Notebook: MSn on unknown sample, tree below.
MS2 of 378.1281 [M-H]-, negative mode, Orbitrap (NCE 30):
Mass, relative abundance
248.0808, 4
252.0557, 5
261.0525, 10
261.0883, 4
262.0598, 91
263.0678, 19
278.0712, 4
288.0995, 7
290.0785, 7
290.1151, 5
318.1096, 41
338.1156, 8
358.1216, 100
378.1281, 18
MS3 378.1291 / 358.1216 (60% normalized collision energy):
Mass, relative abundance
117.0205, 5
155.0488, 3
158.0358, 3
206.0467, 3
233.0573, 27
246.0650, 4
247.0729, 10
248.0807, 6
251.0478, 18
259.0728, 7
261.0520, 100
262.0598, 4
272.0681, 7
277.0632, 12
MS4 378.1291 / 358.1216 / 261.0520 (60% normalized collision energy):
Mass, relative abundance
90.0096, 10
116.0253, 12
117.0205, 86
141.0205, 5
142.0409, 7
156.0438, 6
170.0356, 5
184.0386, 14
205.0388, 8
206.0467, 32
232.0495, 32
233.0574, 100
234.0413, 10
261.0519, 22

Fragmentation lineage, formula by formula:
C16H15F3N7O-, minus FH gives C16H14F2N7O-
Question: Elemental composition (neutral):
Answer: C16H16F3N7O
Question: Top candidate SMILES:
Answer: c1(Nc2cc(NCC3CNCCO3)c(C(F)(F)F)cn2)cnc(C#N)cn1
